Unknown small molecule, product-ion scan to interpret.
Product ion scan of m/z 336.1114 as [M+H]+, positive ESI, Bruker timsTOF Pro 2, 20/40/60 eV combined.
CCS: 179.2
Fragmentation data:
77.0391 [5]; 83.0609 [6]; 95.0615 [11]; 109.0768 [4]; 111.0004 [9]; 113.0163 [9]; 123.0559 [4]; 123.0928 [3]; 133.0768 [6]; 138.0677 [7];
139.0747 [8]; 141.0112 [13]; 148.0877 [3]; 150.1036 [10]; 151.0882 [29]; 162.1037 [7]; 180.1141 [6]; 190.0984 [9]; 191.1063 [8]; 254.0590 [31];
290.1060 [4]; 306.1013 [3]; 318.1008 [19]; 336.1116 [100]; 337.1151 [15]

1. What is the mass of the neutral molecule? 335.1037
2. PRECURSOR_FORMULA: C16H19ClN3O3+
3. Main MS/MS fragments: 318.1008 C16H17ClN3O2+; 254.0590 C12H13ClNO3+; 141.0112 C7H6ClO+; 113.0163 C6H6Cl+; 95.0615 C5H7N2+
4. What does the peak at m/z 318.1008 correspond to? C16H17ClN3O2+
5. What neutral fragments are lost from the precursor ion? H2O (water) to 318.1008
6. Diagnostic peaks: 77.0391 = phenyl
7. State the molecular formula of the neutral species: C16H18ClN3O3
8. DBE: 9
9. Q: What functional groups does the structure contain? amide, benzene ring, pyrazole, aryl chloride
10. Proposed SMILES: c1ccc(OCC(=O)NC2CCOC2c2ccnn2C)c(Cl)c1
11. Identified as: 2-(2-chlorophenoxy)-N-[(2S,3S)-2-(1-methyl-1H-pyrazol-5-yl)oxolan-3-yl]acetamide
